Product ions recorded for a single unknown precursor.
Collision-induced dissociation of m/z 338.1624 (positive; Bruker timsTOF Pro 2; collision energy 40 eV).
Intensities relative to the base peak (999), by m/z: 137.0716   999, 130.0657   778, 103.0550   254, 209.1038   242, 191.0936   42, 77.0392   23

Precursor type [M+H]+; M(neutral) = 338.1624 - 1.0073 = 337.1551 Da.
formula_candidates=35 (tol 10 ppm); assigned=C18H19N5O2; error=+3.7 ppm; rdbe=12
Assigned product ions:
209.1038 C9H13N4O2+, loss of C9H7N
191.0936 C9H11N4O+, loss of C9H9NO
130.0657 C9H8N+, loss of C9H12N4O2
103.0550 C8H7+, loss of C10H13N5O2
Which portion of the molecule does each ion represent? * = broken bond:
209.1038 *NC(=O)c1cc(N2CCOCC2)ncn1
130.0657 *C(C)c1ccc(C#N)cc1
103.0550 *c1ccc(C(*)C)cc1
The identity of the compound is CC(NC(=O)c1cc(N2CCOCC2)ncn1)c1ccc(C#N)cc1, formula C18H19N5O2.
